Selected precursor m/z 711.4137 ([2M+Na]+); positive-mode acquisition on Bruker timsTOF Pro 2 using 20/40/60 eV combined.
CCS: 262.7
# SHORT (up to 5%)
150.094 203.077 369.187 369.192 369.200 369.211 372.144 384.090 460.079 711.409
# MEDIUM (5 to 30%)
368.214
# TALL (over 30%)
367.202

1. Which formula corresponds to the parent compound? C17H32N2O3S
2. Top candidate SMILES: CC1(C)CCCCC1CC(=O)NCC1CCN(S(C)(=O)=O)CC1
